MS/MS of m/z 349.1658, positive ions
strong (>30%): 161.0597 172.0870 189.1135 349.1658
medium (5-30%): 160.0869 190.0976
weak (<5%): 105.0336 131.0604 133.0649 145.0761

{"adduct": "[M+H]+", "formula": "C20H20N4O2", "groups": "amide; ketone; benzene ring; pyridine; pyrazole", "smiles": "Cn1cc(-c2ncccc2CNC(=O)CCC(=O)c2ccccc2)cn1", "instrument": "Orbitrap ID-X", "collision_energy": "NCE 30"}
